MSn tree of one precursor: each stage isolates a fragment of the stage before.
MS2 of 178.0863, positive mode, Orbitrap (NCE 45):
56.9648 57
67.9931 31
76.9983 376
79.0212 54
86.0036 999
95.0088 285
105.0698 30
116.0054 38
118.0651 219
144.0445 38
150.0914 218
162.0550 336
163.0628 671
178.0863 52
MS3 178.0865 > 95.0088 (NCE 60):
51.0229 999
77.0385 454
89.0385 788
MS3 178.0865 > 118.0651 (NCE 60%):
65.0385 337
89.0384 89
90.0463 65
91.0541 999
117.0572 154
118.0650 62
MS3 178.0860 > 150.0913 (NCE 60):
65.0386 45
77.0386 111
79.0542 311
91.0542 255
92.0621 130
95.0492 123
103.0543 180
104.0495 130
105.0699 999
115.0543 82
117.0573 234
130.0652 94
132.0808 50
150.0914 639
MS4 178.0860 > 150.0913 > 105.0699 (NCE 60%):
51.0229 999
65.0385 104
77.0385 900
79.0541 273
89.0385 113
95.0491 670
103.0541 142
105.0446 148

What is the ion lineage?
C10H12NO2+ -(C2H4O2)-> C8H8N+
C10H12NO2+ -(CO)-> C9H12NO+ -(CH3NO)-> C8H9+
Adduct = [M+H]+
Formula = C10H11NO2
Smiles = CN1CCc2ccc(C(=O)O)cc21
